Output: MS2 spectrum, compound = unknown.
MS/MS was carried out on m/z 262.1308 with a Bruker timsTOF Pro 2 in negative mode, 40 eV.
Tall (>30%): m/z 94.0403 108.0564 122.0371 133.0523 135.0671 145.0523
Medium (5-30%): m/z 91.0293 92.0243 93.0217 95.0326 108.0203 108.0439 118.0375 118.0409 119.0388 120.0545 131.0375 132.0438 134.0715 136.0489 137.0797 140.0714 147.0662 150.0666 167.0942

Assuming [M-H]-, what neutral mass results? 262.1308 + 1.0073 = 263.1381 Da.
The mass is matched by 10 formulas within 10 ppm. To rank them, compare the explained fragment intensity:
C12H17N5O2 -0.6 ppm, 92%
C10H22N3O3P -6.8 ppm, 82%
C10H16F3N5 +8.7 ppm, 60%
C9H18FN5O3 -4.9 ppm, 54%
C11H21NO6 +4.5 ppm, 45%
Scoring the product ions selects C12H17N5O2 (mass error -0.6 ppm, RDBE 7).
Assign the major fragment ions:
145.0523 C7H5N4-, loss of C5H11NO2
135.0671 C6H7N4-, loss of C6H9NO2
133.0523 C6H5N4-, loss of C6H11NO2
122.0371 C5H4N3O-, loss of C7H12N2O
118.0409 C6H4N3-, loss of C6H12N2O2
108.0564 C5H6N3-, loss of C7H10N2O2
94.0403 C4H4N3-, loss of C8H12N2O2
Explained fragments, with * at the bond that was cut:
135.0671 *C1CC(c2ncn[nH]2)N(*)C1
133.0523 *C1CC(c2ncn[nH]2)N(*)C1
94.0403 *CC(*)c1ncn[nH]1
Formula C12H17N5O2 - structure COC1CC(c2ncn[nH]2)N(Cc2cc(C)no2)C1.
